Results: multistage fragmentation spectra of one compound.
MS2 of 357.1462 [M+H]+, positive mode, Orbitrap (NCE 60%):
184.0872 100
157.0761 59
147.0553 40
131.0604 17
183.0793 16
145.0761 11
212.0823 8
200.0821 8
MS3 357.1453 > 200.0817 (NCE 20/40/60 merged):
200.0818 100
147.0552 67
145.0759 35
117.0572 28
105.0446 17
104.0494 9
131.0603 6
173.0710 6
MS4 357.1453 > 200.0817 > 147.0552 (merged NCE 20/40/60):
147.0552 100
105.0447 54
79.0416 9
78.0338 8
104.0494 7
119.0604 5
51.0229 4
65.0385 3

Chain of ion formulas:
C20H17N6O+ -(C9H7N3)-> C11H10N3O+ -(C3H3N)-> C8H7N2O+
Formula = C20H16N6O
Smiles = O=c1ccc(-c2ccncc2)nn1C1CN(c2cnc3ccccc3n2)C1
